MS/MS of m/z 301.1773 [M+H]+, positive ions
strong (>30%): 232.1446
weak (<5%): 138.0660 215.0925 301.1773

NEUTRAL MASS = 300.1699
FORMULA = C15H20N6O
SMILES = O=C(CCCn1cncn1)N1CCn2nc(C3CC3)cc2C1
INSTRUMENT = Orbitrap ID-X
COLLISION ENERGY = NCE 20%
